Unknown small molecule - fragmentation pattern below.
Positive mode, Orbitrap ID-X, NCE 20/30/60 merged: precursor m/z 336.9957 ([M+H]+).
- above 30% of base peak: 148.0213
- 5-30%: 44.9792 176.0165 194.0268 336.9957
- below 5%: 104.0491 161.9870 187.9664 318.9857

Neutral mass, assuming [M+H]+: 336.9957 - 1.0073 = 335.9884 Da.
Of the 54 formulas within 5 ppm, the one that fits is C15H10Cl2N2OS (-2.0 ppm, RDBE 11).
Going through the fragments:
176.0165 C9H6NOS+, loss of C6H5Cl2N
148.0213 C8H6NS+, loss of C7H5Cl2NO
Parts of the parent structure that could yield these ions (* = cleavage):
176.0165 *C(=O)Cc1nc2ccccc2s1
148.0213 *Cc1nc2ccccc2s1
It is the C15H10Cl2N2OS compound drawn as O=C(Cc1nc2ccccc2s1)Nc1c(Cl)cccc1Cl.
